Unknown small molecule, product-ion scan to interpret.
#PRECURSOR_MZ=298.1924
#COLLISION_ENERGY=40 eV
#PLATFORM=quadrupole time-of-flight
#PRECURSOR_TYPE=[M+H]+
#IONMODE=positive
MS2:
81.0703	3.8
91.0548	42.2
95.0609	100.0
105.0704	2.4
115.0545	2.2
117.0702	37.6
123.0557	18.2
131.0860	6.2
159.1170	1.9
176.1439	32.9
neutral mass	297.1841
precursor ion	C18H24N3O+
fragments	176.1439 C12H18N+, 131.0860 C10H11+, 123.0557 C6H7N2O+, 117.0702 C9H9+, 95.0609 C5H7N2+, 91.0548 C7H7+, 81.0703 C6H9+
diagnostic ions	91.0548 = benzyl/tropylium
formula	C18H23N3O
rdbe	9
groups	amide; benzene ring; pyrrolidine; pyrazole
smiles	Cc1cc(CC(=O)N2CCCC2CCc2ccccc2)n[nH]1
